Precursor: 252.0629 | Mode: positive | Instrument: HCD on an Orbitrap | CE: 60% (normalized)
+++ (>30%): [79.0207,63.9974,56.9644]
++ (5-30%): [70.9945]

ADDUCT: [M+Na]+
NEUTRAL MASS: 229.0739
FORMULA: C13H11NO3
